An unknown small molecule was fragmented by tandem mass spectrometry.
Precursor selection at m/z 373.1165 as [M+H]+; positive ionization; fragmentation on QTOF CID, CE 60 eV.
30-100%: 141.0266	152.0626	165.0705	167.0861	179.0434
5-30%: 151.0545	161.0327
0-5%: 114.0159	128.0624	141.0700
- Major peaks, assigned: 179.0434 C6H6F3N2O+, 161.0327 C6H4F3N2+
- Neutral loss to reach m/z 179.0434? C14H10O
- What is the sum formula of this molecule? C20H15F3N2O2
- Functional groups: amide; benzene ring; pyridine; trifluoromethyl
- Inferred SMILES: c1c(C(F)(F)F)c[nH]c(=O)c1NC(=O)C(c1ccccc1)c1ccccc1
